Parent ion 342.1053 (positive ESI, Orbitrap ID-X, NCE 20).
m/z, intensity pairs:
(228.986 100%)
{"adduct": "[M+H]+", "formula": "C16H24BrNO2", "fragments": "228.986 C9H10BrO2+", "smiles": "COc1cc(OC)c(CNC2CCCCCC2)cc1Br"}
